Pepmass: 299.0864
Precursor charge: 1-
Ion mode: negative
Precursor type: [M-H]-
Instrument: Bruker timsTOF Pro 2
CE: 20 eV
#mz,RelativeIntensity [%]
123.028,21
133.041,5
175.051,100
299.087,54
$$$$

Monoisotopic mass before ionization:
300.0932
Identify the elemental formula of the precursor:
C16H15N2O2S-
Major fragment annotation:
175.051 C9H7N2O2-, 133.041 C7H5N2O-, 123.028 C7H7S-
Give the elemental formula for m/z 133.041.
C7H5N2O-
Which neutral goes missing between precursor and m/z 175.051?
C7H8S
Composition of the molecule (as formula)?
C16H16N2O2S
Anyone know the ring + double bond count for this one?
10
List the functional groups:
amide; benzene ring; thiophene
SMILES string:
CC(=O)Nc1cccc(NC(=O)c2sccc2C2CC2)c1
